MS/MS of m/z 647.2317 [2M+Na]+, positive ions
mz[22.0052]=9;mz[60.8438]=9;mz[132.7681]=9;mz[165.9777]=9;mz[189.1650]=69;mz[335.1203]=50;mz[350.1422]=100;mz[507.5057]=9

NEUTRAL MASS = 312.1198
FORMULA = C14H15F3N4O
INSTRUMENT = Bruker timsTOF Pro 2
COLLISION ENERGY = 40 eV
CCS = 254.2
